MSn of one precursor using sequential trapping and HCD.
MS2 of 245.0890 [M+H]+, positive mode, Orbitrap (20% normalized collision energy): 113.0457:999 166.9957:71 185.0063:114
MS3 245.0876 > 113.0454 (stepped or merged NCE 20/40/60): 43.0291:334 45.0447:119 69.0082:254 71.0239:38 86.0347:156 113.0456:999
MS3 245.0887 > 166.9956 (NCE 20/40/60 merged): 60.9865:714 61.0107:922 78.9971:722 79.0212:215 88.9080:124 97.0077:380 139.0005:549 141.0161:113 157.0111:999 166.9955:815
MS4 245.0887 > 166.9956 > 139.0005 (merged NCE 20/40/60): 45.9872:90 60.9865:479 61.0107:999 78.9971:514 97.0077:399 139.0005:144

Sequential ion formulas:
C8H13N4O5+ -(C5H8O4)-> C3H5N4O+
1. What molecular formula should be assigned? C8H12N4O5
2. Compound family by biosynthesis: Carbohydrates > Nucleosides
3. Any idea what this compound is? 5-azacytidine
4. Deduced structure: Nc1ncn(C2OC(CO)C(O)C2O)c(=O)n1
